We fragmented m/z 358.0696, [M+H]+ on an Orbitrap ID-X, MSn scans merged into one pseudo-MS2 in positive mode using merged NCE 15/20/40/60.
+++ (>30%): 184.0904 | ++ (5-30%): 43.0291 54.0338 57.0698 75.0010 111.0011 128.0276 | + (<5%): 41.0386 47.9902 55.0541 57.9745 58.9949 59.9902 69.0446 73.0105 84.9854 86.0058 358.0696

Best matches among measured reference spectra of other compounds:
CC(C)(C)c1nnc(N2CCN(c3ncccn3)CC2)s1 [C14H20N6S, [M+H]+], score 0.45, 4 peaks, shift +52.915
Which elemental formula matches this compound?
C13H20BrN5S
Any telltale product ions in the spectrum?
57.0698 = butyl cation
Compound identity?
5-[2-(4-bromo-3,5-dimethyl-1H-pyrazol-1-yl)ethyl]-N-butyl-1,3,4-thiadiazol-2-amine
Identify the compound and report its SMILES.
CCCCNc1nnc(CCn2nc(C)c(Br)c2C)s1
